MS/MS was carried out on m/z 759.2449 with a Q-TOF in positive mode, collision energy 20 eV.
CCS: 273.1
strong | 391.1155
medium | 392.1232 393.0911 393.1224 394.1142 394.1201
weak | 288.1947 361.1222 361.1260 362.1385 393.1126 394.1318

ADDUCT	[2M+Na]+
NEUTRAL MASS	368.1292
FORMULA	C21H21ClN2O2
